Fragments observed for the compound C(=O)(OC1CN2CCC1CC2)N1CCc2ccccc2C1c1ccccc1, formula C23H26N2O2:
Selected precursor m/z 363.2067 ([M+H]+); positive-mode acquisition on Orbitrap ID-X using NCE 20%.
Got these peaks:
Tall [above 30% of base peak] | 363.206
Medium [5-30%] | 110.096
Short [below 5%] | 236.106
